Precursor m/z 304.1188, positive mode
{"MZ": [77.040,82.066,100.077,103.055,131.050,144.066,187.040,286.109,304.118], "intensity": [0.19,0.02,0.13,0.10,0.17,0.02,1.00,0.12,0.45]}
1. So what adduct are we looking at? [M+H]+
2. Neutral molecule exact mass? 303.1107
3. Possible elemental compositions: C16H17NO5 (+2.8 ppm), C10H19F2NO7 (-4.7 ppm), C14H14FN5O2 (-5.4 ppm), C8H22ClN5O3S (-5.5 ppm); 35 CHNOPSFCl formulas within 10 ppm
4. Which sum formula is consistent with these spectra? C16H17NO5
5. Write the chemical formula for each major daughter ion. 187.040 C11H7O3+; 131.050 C9H7O+; 77.040 C6H5+
6. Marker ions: 77.040 = phenyl
7. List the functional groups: amide, alcohol, benzene ring, pyrrolidine, furan
8. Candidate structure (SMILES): O=C(c1ccc(Oc2ccccc2)o1)N1CC(O)CC1CO
9. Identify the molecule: (3S,5S)-5-(hydroxymethyl)-1-(5-phenoxyfuran-2-carbonyl)pyrrolidin-3-ol
10. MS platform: Bruker timsTOF Pro 2
11. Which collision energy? stepped 20/40/60 eV
12. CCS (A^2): 171.1
